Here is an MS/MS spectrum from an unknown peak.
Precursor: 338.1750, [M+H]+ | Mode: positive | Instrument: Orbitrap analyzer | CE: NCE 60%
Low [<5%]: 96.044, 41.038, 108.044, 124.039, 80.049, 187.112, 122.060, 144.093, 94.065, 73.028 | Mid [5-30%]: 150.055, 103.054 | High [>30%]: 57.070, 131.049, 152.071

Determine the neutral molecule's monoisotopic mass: 337.1678
Parent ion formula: C21H24NO3+
Exercise: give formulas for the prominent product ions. 152.071 C8H10NO2+, 131.049 C9H7O+, 57.070 C4H9+
Fragment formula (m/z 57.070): C4H9+
Precursor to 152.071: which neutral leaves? C13H14O
What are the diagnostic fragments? 57.070 = butyl cation
Molecular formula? C21H23NO3
Total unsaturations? 11
Which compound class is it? Cinnamic acids and derivatives / Cinnamic acid amides
Groups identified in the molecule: amide, benzene ring
Best-matching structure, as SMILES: CC(C)(C)c1ccc(C=CC(=O)Nc2ccc3c(c2)OCCO3)cc1
